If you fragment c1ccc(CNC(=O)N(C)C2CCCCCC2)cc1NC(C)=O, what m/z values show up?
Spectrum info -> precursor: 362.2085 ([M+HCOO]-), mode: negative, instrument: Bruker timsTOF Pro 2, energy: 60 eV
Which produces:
111.0551:72 119.0603:308 121.0779:40 134.0618:71 147.0560:999 161.0733:174 163.0865:118 189.0656:578
CCS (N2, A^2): 188.7
